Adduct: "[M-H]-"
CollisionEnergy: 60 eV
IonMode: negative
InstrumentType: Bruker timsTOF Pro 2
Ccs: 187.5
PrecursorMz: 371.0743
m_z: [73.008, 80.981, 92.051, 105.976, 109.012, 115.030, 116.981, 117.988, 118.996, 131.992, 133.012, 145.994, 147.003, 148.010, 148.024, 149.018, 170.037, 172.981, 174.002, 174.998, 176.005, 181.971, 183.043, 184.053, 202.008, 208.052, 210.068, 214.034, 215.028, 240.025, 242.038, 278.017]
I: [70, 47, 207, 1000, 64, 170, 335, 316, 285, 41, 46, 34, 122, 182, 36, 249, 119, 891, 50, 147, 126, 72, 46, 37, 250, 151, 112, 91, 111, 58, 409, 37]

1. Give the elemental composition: C18H17ClN4OS
2. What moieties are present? amide, aniline nitrogen, benzene ring, pyrrolidine, thiophene, pyrazole, aryl chloride
3. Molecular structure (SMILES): O=C(c1c[nH]nc1-c1ccc(Cl)s1)N1CCC(Nc2ccccc2)C1
